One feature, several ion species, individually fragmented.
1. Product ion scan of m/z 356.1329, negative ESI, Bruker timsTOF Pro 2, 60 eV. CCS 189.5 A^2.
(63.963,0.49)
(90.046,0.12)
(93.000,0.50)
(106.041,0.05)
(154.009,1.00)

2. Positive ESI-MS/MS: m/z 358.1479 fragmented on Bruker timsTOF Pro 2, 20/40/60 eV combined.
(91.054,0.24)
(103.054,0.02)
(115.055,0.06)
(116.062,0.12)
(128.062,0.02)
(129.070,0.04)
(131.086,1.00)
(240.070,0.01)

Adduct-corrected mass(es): 357.1402 from 356.1329 as [M-H]-, 357.1406 from 358.1479 as [M+H]+.
FORMULA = C20H23NO3S
FRAGMENTS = from the [M-H]- precursor, 154.009 C7H6O2S-, 93.000 C2H5O2S-, 90.046 C7H6-, 63.963 O2S-
SMILES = CCS(=O)(=O)c1cccc(CC(=O)NCc2ccc(C3CC3)cc2)c1
